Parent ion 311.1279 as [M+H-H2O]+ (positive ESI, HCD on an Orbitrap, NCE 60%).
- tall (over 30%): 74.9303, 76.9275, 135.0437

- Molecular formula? C19H20O5
- Structure, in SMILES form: COc1ccc(C(=O)C(CCC(=O)O)c2ccc(OC)cc2)cc1
